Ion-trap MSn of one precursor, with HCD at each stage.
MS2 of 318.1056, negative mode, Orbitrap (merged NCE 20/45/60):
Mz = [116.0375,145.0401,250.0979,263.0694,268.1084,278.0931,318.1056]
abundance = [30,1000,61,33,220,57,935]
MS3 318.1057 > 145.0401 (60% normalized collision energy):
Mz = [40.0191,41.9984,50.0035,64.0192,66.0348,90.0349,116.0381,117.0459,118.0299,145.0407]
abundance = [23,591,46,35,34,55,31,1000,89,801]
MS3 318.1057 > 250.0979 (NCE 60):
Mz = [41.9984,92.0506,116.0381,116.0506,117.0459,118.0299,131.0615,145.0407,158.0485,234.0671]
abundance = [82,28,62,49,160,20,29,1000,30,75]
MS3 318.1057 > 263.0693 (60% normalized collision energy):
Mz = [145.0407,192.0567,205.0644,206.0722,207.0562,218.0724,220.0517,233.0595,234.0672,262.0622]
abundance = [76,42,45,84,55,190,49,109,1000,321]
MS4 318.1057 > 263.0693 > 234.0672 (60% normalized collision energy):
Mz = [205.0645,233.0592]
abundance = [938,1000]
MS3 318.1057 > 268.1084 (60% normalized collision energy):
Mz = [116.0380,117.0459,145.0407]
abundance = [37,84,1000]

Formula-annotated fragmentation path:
C16H14F2N3O2- -(C8H9F2NO)-> C8H5N2O-
C16H14F2N3O2- -(CH2F2O)-> C15H12N3O-
C16H14F2N3O2- -(CH5F2)-> C15H9N3O2- -(CHO)-> C14H8N3O-
C16H14F2N3O2- -(CF2)-> C15H14N3O2-
- Anyone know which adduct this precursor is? [M-H]-
- Molecular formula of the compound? C16H15F2N3O2
- Compound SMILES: O=C(c1cc2ccncc2c(=O)[nH]1)N1CCC2(CC1)CC2(F)F
